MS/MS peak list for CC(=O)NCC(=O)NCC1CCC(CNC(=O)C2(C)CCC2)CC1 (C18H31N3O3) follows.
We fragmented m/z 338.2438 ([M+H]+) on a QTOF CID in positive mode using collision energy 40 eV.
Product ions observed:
high (over 30%): 69.0700; 97.0649; 109.1015; 126.1281; 143.1547; 222.1858; 239.2124
mid (5 to 30%): 67.0545; 100.0396; 114.0913; 126.0917; 154.0867
Collision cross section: 179.5
